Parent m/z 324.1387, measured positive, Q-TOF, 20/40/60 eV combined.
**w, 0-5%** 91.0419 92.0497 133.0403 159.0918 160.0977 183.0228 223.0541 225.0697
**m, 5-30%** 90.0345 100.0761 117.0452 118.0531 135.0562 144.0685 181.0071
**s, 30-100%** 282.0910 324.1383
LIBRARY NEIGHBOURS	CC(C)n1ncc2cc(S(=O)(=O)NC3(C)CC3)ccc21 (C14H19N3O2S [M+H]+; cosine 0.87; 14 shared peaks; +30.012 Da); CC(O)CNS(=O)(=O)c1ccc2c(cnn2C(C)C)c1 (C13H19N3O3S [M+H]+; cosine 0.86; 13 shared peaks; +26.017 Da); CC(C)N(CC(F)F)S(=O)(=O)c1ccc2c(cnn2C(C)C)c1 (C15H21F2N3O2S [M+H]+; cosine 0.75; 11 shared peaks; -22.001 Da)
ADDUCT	[M+H]+
CANDIDATE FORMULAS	C12H22FN3O4S (-0.3 ppm), C12H19F6NO2 (-1.8 ppm), C9H20F3N3O6 (+3.1 ppm), C15H21N3O3S (+3.3 ppm), C12H25N3O3S2 (-7.1 ppm); 41 CHNOPSFCl formulas within 10 ppm
FORMULA	C15H21N3O3S
PRECURSOR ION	C15H22N3O3S+
FRAGMENTS	282.0910 C12H16N3O3S+; 181.0071 C7H5N2O2S+; 144.0685 C9H8N2+; 118.0531 C7H6N2+; 117.0452 C7H5N2+; 100.0761 C5H10NO+
SMILES	CC1COCCN1S(=O)(=O)c1ccc2c(cnn2C(C)C)c1
